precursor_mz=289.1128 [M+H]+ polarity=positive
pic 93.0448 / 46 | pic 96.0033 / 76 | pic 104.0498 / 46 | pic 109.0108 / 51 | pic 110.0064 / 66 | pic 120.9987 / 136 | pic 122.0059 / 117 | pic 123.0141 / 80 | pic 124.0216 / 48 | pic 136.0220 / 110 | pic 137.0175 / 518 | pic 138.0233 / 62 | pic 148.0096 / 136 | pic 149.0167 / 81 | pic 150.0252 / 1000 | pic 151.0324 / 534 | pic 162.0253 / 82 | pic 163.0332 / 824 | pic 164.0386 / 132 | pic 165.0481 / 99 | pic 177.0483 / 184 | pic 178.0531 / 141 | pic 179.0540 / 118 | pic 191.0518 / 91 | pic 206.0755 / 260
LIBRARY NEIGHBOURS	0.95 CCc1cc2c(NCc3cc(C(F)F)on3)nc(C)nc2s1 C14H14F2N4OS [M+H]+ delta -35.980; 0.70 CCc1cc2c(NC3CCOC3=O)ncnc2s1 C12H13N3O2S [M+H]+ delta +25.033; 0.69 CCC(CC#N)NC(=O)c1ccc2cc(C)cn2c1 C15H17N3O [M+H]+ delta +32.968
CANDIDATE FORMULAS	C10H19ClF2N2O3 (+1.0 ppm), C14H16N4OS (+3.6 ppm), C10H21FO6S (+4.3 ppm), C8H18F2N4O3S (-4.3 ppm), C10H22ClFN2O2S (-6.7 ppm); 36 CHNOPSFCl formulas within 10 ppm
FORMULA	C14H16N4OS
SMILES	c1(NCc2nocc2C)nc(C)nc2sc(CC)cc12
INSTRUMENT	Bruker timsTOF Pro 2
COLLISION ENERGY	60 eV
CCS	170.4
